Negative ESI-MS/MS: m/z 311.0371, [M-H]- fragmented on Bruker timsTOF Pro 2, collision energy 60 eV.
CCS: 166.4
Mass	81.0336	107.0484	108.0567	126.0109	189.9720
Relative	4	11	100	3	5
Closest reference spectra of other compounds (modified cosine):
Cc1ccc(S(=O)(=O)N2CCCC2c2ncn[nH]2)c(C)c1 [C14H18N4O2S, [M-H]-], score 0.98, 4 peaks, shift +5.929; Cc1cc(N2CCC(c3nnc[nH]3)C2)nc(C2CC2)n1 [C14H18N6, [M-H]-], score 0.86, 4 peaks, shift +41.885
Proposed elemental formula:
C12H13ClN4O2S
Annotate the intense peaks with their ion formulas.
189.9720 C6H5ClNO2S-, 108.0567 C5H6N3-
Putative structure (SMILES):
O=S(=O)(c1cccc(Cl)c1)N1CCCC1c1nc[nH]n1
